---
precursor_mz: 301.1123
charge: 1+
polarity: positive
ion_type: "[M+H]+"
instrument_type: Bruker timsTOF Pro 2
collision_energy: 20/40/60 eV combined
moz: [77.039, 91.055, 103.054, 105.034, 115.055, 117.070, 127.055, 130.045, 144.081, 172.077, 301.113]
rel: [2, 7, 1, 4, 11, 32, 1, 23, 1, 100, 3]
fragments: 172.077 C11H10NO+; 130.045 C4H8N3S+
formula: C15H16N4OS
smiles: CCc1nnc(SC(C)c2ncc(-c3ccccc3)o2)[nH]1
